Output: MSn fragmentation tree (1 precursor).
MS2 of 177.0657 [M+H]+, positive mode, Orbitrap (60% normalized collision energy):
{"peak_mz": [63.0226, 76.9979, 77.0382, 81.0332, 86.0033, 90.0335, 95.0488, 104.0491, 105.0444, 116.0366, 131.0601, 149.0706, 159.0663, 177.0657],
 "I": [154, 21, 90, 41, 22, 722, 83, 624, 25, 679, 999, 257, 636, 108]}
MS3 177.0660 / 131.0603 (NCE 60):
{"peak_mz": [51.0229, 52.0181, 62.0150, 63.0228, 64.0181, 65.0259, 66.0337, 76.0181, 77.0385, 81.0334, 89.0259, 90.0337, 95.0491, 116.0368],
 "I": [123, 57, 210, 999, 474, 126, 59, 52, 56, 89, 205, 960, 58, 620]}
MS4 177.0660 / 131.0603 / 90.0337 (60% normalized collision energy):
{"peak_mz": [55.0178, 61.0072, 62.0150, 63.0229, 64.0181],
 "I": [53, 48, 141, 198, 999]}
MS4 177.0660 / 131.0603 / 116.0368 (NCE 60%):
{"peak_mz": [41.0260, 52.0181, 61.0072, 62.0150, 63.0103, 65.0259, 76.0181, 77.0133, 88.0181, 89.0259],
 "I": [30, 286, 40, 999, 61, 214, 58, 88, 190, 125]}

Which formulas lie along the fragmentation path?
C9H9N2O2+, minus CH2O2 gives C8H7N2+, minus C2H3N gives C6H4N+
C9H9N2O2+, minus CH2O2 gives C8H7N2+, minus CH3 gives C7H4N2+
Question: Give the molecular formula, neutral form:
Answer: C9H8N2O2
Question: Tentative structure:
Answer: Cn1cnc2c(C(=O)O)cccc21
